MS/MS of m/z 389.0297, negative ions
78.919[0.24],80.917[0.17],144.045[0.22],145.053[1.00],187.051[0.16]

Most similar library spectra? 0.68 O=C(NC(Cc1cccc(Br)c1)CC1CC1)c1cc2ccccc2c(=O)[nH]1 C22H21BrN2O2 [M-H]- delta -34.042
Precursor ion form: [M-H]-
Which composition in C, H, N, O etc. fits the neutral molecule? C18H16BrFN2O2
Which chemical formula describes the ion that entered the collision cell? C18H15BrFN2O2-
Characteristic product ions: 78.919 = bromide
Annotation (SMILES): COc1cccc2[nH]cc(CC(=O)NCc3cc(Br)ccc3F)c12
Which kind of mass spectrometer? Bruker timsTOF Pro 2
Which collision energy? 40 eV
CCS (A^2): 179.5
